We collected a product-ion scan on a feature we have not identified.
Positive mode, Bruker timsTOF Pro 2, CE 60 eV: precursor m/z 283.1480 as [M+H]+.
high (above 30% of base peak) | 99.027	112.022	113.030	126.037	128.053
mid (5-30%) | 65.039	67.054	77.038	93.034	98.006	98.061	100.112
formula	C14H22N2O2S
groups	amide; morpholine; thiazole
smiles	CC(C)c1ncsc1C(=O)N1CC(C)(C)OCC1C
